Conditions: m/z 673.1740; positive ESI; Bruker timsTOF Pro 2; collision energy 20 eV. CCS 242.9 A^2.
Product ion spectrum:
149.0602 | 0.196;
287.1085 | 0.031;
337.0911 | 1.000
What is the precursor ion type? [2M+H]+
Formula: C17H17FO4S
Major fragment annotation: 149.0602 C9H9O2+
Translate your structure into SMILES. COc1ccc(F)cc1CS(=O)Cc1cccc2c1OCCO2
